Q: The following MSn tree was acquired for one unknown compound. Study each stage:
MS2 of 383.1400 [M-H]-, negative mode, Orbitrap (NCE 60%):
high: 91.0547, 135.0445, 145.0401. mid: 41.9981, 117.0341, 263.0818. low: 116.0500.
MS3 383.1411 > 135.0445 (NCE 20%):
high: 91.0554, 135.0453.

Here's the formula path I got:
C21H20FN2O4- -(C13H13FN2O2)-> C8H7O2-
Q: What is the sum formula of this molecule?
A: C21H21FN2O4
Q: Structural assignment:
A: O=C(Cc1cccc(C(=O)O)c1)NC1CCN(C(=O)c2ccccc2F)CC1
